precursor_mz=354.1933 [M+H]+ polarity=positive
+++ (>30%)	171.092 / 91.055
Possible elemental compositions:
C17H28N3O3P (-2.3 ppm), C19H23N5O2 (+2.4 ppm), C16H27ClF3N3 (+4.1 ppm), C11H27N7O4S (+4.2 ppm), C14H24ClN9 (+4.8 ppm); 33 CHNOPSFCl formulas within 10 ppm
Predicted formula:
C19H23N5O2
The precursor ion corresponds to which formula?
C19H24N5O2+
Determine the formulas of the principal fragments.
171.092 C11H11N2+, 91.055 C7H7+
The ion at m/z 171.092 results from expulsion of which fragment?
C8H13N3O2
Can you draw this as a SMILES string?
Cn1cc(OC2CN(Cc3cnn(Cc4ccccc4)c3)CC2O)cn1
Which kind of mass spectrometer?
Bruker timsTOF Pro 2
Energy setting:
40 eV
CCS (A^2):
191.3
